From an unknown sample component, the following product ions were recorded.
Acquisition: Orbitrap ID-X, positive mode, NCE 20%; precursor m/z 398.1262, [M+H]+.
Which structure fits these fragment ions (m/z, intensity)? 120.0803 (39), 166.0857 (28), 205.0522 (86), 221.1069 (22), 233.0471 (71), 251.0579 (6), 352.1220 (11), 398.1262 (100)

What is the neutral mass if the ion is [M+H]+? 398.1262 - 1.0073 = 397.1189 Da.
Accurate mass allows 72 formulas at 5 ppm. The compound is C21H20ClN3O3 (-1.0 ppm, 13 rings plus double bonds).
Fragments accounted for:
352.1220 C20H19ClN3O+, loss of formic acid (or H2O + CO) (CH2O2)
233.0471 C12H10ClN2O+, loss of C9H11NO2
205.0522 C11H10ClN2+, loss of C10H11NO3
166.0857 C9H12NO2+, loss of C12H9ClN2O
120.0803 C8H10N+, loss of C13H11ClN2O3; phenylalanine immonium
Substructure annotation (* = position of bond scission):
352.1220 *C(Cc1ccccc1)NC(=O)Cc1c(-c2ccc(Cl)cc2)n[nH]c1C
233.0471 *C(=O)Cc1c(-c2ccc(Cl)cc2)n[nH]c1C
205.0522 *Cc1c(-c2ccc(Cl)cc2)n[nH]c1C
166.0857 *NC(Cc1ccccc1)C(=O)O
Formula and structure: C21H20ClN3O3; Cc1[nH]nc(-c2ccc(Cl)cc2)c1CC(=O)NC(Cc1ccccc1)C(=O)O
